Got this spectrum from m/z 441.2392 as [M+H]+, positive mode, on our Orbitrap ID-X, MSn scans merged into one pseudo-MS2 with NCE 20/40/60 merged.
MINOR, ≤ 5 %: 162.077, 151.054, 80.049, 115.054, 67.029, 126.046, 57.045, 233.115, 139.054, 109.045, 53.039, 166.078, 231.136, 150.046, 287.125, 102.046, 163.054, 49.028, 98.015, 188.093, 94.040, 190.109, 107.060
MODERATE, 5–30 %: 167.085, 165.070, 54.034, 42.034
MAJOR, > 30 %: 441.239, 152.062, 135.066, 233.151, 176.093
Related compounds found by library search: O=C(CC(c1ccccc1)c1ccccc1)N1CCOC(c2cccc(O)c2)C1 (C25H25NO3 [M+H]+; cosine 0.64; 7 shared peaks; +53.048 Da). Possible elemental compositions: C26H28N6O (-1.2 ppm), C15H33FN8O4S (-2.3 ppm), C24H37ClO5 (-2.3 ppm), C14H31F2N10O2P (-4.1 ppm); 53 CHNOPSFCl formulas within 5 ppm. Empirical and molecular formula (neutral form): C26H28N6O. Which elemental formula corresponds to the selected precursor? C26H29N6O+. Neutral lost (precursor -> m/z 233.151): C15H12O. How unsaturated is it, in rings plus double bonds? 16. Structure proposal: O=C(CC(c1ccccc1)c1ccccc1)N1CCCN(c2ccc3nnc(C)n3n2)CC1.
